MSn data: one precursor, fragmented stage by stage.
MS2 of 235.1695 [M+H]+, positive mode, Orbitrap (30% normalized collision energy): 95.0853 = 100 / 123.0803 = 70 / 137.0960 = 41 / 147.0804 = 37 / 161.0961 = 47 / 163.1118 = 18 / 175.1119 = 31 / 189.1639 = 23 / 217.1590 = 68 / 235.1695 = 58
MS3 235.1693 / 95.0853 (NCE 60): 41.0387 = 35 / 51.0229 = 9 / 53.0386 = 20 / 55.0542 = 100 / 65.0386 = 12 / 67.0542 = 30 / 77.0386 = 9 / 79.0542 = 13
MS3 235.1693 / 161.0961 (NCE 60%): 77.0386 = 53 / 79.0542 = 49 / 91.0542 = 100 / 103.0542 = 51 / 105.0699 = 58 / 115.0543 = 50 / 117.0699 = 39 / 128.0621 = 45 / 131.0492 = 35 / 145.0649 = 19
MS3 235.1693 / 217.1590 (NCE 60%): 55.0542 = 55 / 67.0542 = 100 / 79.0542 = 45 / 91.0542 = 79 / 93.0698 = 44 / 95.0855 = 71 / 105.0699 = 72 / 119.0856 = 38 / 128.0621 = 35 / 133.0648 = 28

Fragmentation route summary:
C15H23O2+, minus C8H12O2 gives C7H11+
C15H23O2+, minus C4H10O gives C11H13O+
C15H23O2+, minus H2O gives C15H21O+
{"formula": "C15H22O2", "smiles": "CC1CCC2C(C(=O)O)=CC3CC(C)(C)CC132"}
